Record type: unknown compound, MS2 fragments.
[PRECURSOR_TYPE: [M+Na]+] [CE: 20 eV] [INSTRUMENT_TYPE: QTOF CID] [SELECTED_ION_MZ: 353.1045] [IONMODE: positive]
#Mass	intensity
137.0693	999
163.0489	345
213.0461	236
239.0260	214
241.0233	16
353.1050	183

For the [M+Na]+ case the neutral comes to 353.1045 - 22.9892 = 330.1153 Da.
formula_candidates=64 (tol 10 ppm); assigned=C16H18N4O2S; error=+0.7 ppm; rdbe=10
Diagnostic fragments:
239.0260 C11H8N2NaOS+, loss of C5H10N2O
213.0461 C10H10N2NaS+, loss of C6H8N2O2
163.0489 C6H8N2NaO2+, loss of C10H10N2S
137.0693 C5H10N2NaO+, loss of C11H8N2OS
Output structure O=C(CNC(=O)Nc1nc(Cc2ccccc2)cs1)NC1CC1, formula C16H18N4O2S.
